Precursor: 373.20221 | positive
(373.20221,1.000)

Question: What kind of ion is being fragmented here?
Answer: [M+H]+
Question: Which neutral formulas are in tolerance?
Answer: C23H24N4O (-0.2 ppm), C15H26ClFN8 (-1.0 ppm), C12H29FN6O4S (-1.5 ppm), C11H27F2N8O2P (-3.6 ppm), C20H30F2O2S (+4.0 ppm); 30 CHNOPSFCl formulas within 5 ppm
Question: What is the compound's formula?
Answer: C23H24N4O
Question: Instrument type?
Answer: Orbitrap ID-X
Question: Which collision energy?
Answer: NCE 20
